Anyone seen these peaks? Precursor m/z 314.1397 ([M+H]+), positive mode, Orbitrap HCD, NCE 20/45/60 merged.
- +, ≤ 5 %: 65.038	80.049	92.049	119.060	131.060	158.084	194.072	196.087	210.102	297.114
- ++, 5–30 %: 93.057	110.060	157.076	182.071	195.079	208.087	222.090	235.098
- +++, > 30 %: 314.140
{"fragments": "222.090 C13H10N4+, 195.079 C12H9N3+, 93.057 C6H7N+", "formula": "C19H15N5", "rdbe": "15", "smiles": "Cc1cc(NCc2ccccn2)n2c(nc3ccccc32)c1C#N"}
